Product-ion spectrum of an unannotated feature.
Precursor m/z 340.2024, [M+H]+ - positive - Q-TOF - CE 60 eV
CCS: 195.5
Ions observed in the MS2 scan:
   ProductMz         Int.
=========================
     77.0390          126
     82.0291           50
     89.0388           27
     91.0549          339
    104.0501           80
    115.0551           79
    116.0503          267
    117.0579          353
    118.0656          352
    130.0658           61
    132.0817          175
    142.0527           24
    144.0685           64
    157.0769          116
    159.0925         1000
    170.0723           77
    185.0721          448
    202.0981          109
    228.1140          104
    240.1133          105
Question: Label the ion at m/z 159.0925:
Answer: C10H11N2+
Question: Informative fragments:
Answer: 77.0390 = phenyl
Question: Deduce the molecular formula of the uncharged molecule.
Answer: C20H25N3O2
Question: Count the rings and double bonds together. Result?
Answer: 10
Question: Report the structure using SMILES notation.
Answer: Cn1nc(-c2ccccc2)cc1C(=O)NC1CCOC2(CCCC2)C1
